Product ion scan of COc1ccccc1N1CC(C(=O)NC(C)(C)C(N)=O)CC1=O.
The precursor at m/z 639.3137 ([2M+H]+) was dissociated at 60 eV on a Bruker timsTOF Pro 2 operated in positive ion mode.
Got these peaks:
136.0765 (100%) [C8H10NO+] / 275.1394 (57%) [C15H19N2O3+] / 190.0862 (13%) [C11H12NO2+] / 246.1422 (5%) / 218.0828 (5%) [C12H12NO3+] / 162.0930 (4%) [C10H12NO+] / 178.0968 (3%)
